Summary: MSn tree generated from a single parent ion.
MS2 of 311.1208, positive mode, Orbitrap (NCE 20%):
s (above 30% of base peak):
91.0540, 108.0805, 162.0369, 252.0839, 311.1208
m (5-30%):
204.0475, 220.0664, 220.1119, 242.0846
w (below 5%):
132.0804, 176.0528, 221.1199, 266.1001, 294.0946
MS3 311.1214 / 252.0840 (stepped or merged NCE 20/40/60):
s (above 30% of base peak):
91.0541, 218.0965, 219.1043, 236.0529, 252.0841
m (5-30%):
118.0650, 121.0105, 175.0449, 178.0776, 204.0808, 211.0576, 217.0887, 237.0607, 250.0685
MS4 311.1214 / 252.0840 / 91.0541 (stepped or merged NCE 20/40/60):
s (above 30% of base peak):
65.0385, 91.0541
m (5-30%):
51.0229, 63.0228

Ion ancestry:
C18H19N2OS+, minus C2H5NO gives C16H14NS+, minus C9H7NS gives C7H7+
Adduct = [M+H]+
Formula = C18H18N2OS
Smiles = Cn1cc(SCC(=O)NCc2ccccc2)c2ccccc21
